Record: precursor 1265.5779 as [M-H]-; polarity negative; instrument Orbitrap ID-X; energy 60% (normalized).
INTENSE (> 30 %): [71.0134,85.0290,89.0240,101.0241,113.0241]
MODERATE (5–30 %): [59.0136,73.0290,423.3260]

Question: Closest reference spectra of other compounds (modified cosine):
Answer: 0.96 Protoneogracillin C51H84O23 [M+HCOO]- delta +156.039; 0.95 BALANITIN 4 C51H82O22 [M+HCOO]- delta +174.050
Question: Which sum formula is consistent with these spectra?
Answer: C59H94O29
Question: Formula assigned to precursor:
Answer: C59H93O29-
Question: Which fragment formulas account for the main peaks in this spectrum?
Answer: 113.0241 C5H5O3-, 101.0241 C4H5O3-, 71.0134 C3H3O2-
Question: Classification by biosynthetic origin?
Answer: Terpenoids / Triterpenoids / Oleanane triterpenoids
Question: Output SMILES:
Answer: CC1(C)CCC2(C(=O)OC3OC(COC4OC(CO)C(O)C(O)C4OC4OC(CO)C(O)C(O)C4O)C(O)C(OC4OC(CO)C(O)C(O)C4O)C3O)CCC3(C)C(=CCC4C5(C)CCC(OC6OCC(O)C(O)C6O)C(C)(C(=O)O)C5CCC43C)C2C1
